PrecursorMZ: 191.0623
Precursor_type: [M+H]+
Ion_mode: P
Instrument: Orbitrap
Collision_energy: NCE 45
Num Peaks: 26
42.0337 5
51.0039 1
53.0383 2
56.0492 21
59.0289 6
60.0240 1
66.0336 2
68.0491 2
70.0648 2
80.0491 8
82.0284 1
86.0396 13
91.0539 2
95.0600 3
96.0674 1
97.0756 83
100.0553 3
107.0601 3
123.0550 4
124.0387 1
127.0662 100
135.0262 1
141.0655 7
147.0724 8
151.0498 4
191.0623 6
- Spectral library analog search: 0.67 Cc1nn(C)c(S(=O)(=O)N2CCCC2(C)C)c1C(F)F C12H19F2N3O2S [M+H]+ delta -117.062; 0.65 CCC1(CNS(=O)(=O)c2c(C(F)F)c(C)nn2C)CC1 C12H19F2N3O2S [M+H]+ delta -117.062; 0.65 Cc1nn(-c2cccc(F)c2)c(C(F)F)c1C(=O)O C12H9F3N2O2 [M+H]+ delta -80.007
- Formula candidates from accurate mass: C12H11Cl (+0.5 ppm), C7H8F2N2O2 (-1.9 ppm), C10H7FN2O (+4.1 ppm), C8H12FO2P (-4.6 ppm)
- What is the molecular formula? C7H8F2N2O2
- Proposed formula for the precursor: C7H9F2N2O2+
- What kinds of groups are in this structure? carboxylic acid; pyrazole
- Can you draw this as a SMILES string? Cc1nn(C)c(C(F)F)c1C(=O)O
